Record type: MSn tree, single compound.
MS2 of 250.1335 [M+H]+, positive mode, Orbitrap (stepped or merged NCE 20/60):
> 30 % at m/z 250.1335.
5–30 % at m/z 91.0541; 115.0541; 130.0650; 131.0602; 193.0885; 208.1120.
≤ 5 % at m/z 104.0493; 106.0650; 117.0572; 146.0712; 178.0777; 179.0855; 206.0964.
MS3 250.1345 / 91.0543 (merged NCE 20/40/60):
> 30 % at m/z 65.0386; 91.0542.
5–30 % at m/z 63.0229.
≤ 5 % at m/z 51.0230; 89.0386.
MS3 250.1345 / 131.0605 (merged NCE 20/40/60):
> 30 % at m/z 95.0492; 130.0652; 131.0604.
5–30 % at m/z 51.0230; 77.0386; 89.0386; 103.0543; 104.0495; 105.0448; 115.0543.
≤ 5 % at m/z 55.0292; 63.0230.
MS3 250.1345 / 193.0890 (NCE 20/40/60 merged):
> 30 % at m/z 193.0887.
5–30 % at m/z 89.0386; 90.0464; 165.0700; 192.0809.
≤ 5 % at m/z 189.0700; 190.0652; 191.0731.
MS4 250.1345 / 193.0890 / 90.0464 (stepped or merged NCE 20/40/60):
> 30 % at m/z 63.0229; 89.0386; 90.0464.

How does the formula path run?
C16H16N3+, minus C9H9N3 gives C7H7+
C16H16N3+, minus C8H9N gives C8H7N2+
C16H16N3+, minus C2H5N2 gives C14H11N+, minus C7H5N gives C7H6+
- What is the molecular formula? C16H15N3
- What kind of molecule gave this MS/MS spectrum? Dibenzazepines
- Proposed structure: c1ccc2c(c1)N1C(N)=NCC1c1ccccc1C2
- What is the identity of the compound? epinastine
